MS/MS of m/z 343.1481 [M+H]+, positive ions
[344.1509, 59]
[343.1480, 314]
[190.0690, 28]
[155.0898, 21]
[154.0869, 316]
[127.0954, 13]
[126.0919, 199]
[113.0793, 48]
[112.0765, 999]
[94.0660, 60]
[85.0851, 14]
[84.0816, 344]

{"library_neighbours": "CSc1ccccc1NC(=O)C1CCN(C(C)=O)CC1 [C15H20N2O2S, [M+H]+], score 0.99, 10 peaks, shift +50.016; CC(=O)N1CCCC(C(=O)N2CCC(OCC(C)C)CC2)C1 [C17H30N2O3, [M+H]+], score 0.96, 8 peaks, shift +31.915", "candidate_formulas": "C13H28Cl2N4S (-1.0 ppm), C19H22N2O2S (+1.8 ppm), C12H19FN8OS (+6.3 ppm); 65 CHNOPSFCl formulas within 10 ppm", "formula": "C19H22N2O2S", "diagnostic_ions": "84.0816 = tetrahydropyridinium (piperidine type)", "groups": "amide; benzene ring; piperidine; thiophene", "smiles": "CC(=O)N1CCC(C(=O)Nc2cccc(-c3sccc3C)c2)CC1", "instrument": "Bruker timsTOF Pro 2", "collision_energy": "stepped 20/40/60 eV", "ccs": "189.2"}
